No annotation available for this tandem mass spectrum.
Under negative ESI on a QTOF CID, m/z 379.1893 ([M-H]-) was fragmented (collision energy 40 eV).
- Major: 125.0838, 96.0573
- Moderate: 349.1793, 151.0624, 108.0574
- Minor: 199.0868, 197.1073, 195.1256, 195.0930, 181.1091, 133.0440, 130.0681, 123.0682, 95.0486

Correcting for [M-H]-, the parent compound comes out at 379.1893 + 1.0073 = 380.1966 Da.
Against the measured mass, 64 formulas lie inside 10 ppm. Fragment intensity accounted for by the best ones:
C20H24N6O2 +1.3 ppm, 100%
C17H25FN6O3 -1.7 ppm, 100%
C18H29N4O3P -3.0 ppm, 100%
C12H28N8O4S +3.0 ppm, 100%
Fragment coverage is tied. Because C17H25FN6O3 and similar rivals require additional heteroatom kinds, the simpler C20H24N6O2 is chosen (+1.3 ppm; RDBE 12).
With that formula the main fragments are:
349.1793 C19H21N6O-, loss of formaldehyde (CH2O)
197.1073 C13H13N2-, loss of C7H10N4O2
151.0624 C6H7N4O-, loss of C14H16N2O
125.0838 C5H9N4-, loss of C15H14N2O2
108.0574 C5H6N3-, loss of C15H17N3O2
96.0573 C4H6N3-, loss of C16H17N3O2
Bond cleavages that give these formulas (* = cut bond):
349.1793 *CC(C(=O)NCCc1n[nH]c(C)n1)C(*)c1ccnn1-c1ccccc1C
151.0624 *C(=O)NCCc1n[nH]c(C)n1
125.0838 *NCCc1n[nH]c(C)n1
108.0574 *CCc1n[nH]c(C)n1
Output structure Cc1nc(CCNC(=O)C2CCOC2c2ccnn2-c2ccccc2C)n[nH]1, formula C20H24N6O2.
